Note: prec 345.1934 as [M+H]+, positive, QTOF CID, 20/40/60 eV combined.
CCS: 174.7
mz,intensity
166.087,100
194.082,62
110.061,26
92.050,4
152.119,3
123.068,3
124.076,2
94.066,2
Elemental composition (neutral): C18H24N4O3
Propose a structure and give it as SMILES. c1cn(CC(C)(O)C(=O)N2CCC(c3ccn[nH]3)CC2)c(=O)cc1C
Which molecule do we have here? 1-{2-hydroxy-2-methyl-3-oxo-3-[4-(1H-pyrazol-5-yl)piperidin-1-yl]propyl}-4-methyl-1,2-dihydropyridin-2-one
